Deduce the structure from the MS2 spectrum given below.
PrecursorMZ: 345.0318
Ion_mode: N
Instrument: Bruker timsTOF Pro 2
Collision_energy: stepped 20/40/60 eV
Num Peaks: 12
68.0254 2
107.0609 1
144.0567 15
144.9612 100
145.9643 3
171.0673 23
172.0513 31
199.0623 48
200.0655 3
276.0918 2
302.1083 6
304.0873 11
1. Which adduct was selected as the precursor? [M-H]-
2. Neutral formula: C16H12Cl2N4O
3. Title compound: 2,6-dichloro-N-{[3-(1H-1,2,4-triazol-1-yl)phenyl]methyl}benzamide
4. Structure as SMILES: O=C(NCc1cccc(-n2cncn2)c1)c1c(Cl)cccc1Cl
